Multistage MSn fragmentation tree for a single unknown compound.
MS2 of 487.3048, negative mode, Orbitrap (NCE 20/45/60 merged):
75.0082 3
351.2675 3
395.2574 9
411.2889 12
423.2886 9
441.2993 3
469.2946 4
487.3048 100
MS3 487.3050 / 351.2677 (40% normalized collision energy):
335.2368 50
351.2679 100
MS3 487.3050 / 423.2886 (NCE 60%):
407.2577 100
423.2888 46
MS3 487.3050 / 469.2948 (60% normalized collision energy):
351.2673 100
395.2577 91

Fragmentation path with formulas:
C29H43O6-, minus C4H8O5 gives C25H35O-
C29H43O6-, minus CH4O3 gives C28H39O3-
C29H43O6-, minus H2O gives C29H41O5-
Q: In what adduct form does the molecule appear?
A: [M-H]-
Q: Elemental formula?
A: C29H44O6
Q: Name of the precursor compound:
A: Polygalic acid
Q: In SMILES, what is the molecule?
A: CC1(C)CCC2(C(=O)O)CCC3=C(CCC4C3(C)CCC3C4(C)CC(O)C(O)C3(C)C(=O)O)C2C1
